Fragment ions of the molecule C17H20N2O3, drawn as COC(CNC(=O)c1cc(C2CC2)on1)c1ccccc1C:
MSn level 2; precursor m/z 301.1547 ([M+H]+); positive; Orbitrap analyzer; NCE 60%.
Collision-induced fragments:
45.0333 [0.46] C2H5O+
73.0644 [0.11]
92.0490 [0.13] C6H6N+
121.0279 [1.00] C7H5O2+
128.0501 [0.23]
133.0642 [0.07] C9H9O+
